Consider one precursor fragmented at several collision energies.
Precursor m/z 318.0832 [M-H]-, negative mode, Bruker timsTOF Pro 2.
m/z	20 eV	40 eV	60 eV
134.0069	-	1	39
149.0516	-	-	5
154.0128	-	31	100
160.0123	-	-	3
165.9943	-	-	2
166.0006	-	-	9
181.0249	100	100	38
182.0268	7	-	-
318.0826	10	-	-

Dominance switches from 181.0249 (C8H6FN2S-) to 154.0128 (C7H5FNS-) across the collision energy range.
What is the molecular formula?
C14H14FN5OS
Candidate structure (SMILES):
Cc1cc2sc(NC(=O)NCc3ccnn3C)nc2cc1F
